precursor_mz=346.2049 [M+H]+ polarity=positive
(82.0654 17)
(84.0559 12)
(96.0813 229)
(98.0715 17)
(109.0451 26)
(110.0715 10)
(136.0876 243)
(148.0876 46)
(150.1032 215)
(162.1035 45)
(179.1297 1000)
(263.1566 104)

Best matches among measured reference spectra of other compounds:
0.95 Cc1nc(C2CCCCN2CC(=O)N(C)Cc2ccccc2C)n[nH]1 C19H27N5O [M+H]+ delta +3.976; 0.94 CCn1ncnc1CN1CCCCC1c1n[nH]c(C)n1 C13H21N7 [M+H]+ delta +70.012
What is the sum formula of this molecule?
C18H24FN5O
Fingerprint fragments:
109.0451 = fluorobenzyl
Structure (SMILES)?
Cc1nc(C2CCCCN2CC(=O)N(C)Cc2ccccc2F)n[nH]1
Which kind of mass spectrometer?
Bruker timsTOF Pro 2
Which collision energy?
40 eV
